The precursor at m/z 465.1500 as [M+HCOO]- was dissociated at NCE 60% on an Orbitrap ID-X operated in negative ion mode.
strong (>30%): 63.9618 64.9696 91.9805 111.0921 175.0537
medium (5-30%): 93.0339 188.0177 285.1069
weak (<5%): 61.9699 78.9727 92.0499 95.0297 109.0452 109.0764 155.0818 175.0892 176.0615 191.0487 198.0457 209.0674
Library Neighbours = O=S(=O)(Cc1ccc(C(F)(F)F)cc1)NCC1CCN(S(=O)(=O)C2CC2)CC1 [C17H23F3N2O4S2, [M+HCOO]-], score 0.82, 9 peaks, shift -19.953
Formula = C21H25FN2O4S
Smiles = O=C(COc1ccccc1)N1CCC(CNS(=O)(=O)Cc2cccc(F)c2)CC1
